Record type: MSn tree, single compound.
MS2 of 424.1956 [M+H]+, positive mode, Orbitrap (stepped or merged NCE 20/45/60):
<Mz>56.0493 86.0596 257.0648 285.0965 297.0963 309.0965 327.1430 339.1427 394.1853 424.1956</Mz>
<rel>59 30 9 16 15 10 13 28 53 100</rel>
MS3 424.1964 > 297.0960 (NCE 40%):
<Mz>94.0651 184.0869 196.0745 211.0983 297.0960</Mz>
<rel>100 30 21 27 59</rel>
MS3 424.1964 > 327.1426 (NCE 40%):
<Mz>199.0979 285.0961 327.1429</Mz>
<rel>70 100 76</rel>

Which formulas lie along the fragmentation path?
C20H25F3N5O2+ -(C7H13NO)-> C13H12F3N4O+
C20H25F3N5O2+ -(C5H7NO)-> C15H18F3N4O+
Give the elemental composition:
C20H24F3N5O2
What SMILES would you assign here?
CC(C)n1nc(-c2cnc(N)c(OC(F)(F)F)c2)cc1C1C2CN(C3COC3)CC21
Record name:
DLK-IN-1
